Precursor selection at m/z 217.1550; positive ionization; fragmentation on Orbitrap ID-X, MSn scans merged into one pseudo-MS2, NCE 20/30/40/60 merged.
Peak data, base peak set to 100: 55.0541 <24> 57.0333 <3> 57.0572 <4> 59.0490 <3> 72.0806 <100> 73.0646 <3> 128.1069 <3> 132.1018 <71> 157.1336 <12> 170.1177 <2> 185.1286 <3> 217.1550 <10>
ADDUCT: [M+H]+
FORMULA: C10H20N2O3
SMILES: COC(=O)C(NC(=O)C(C)CN)C(C)C
